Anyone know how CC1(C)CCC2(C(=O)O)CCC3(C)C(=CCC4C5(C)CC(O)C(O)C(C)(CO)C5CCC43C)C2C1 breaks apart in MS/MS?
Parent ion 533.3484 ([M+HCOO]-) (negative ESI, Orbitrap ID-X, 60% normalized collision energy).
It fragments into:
44.9976 59 CHO2-
313.0530 27
487.3427 999 C30H47O5-
